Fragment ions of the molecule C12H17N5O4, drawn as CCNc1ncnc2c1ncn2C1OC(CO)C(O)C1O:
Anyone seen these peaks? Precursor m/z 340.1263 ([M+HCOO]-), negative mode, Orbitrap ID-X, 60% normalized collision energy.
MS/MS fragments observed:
(44.998 94)
(133.039 19) C5H3N5-
(134.047 24) C5H4N5-
(162.079 100) C7H8N5-
